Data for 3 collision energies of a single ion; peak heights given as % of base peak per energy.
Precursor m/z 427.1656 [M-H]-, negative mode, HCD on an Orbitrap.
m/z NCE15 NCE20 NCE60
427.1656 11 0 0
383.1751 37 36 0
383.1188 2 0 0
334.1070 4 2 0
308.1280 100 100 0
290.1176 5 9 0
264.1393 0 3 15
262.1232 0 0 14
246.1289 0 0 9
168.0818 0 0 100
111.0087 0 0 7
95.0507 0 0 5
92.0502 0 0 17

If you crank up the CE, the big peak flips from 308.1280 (C19H18NO3-) to 168.0818 (C12H10N-).
Top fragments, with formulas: 383.1751 C25H23N2O2-; 308.1280 C19H18NO3-; 264.1393 C18H18NO-; 262.1232 C18H16NO-; 168.0818 C12H10N-; 92.0502 C6H6N-. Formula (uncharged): C26H24N2O4. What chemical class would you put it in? Organic oxygen compounds > Organooxygen compounds > Carbonyl compounds. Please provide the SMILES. O=C(Nc1ccccc1)Nc1ccc(-c2ccc(C(=O)C3CCCC3C(=O)O)cc2)cc1.
